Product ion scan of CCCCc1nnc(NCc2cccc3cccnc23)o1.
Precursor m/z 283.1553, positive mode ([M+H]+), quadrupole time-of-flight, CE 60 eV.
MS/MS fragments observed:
Major (> 30 %): 115.0552,141.0582 [C10H7N+],142.0662 [C10H8N+]. Moderate (5–30 %): 89.0397,116.0513. Minor (≤ 5 %): 114.0471,140.0507 [C10H6N+].
CCS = 168.2
